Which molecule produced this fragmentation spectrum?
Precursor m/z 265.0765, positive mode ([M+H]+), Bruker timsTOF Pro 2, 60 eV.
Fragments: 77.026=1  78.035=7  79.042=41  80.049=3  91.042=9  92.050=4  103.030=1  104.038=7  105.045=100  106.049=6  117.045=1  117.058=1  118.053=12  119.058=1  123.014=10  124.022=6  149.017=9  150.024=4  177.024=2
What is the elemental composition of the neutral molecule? C11H12N4O2S. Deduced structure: COC(=O)C(C)Sc1n[nH]c(-c2cccnc2)n1.
